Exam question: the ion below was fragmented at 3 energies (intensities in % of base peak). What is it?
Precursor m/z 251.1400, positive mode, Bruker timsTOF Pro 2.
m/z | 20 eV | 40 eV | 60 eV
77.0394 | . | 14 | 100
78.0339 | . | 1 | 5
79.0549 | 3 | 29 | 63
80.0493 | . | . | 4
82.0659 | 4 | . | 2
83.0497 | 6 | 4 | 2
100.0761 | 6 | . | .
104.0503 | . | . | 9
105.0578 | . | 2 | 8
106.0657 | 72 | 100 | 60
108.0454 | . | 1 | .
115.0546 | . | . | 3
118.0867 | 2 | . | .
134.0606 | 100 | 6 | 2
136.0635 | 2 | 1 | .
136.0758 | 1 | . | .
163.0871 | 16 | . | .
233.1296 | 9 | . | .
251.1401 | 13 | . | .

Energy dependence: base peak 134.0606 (C8H8NO+) at low CE -> 77.0394 (C6H5+) at high CE.
Question: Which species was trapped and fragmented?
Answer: [M+H]+
Question: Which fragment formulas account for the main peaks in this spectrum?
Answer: 163.0871 C9H11N2O+, 134.0606 C8H8NO+, 106.0657 C7H8N+, 77.0394 C6H5+
Question: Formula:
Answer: C13H18N2O3
Question: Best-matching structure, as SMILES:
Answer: O=C(NCC1(O)CCOC1)c1[nH]ccc1C1CC1
